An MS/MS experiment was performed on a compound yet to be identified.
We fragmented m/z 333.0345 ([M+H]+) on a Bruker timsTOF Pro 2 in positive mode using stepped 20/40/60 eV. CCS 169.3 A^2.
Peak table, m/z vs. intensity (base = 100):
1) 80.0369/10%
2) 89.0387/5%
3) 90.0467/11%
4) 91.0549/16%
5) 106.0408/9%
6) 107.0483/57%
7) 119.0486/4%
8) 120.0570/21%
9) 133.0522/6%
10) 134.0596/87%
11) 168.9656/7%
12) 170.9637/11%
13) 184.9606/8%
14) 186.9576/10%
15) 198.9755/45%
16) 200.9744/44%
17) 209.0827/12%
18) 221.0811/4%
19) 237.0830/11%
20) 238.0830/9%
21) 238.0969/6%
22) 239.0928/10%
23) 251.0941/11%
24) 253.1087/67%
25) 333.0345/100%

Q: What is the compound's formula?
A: C14H13BrN4O
Q: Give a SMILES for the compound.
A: COc1ccc(Br)c(CNc2cnc3[nH]ncc3c2)c1
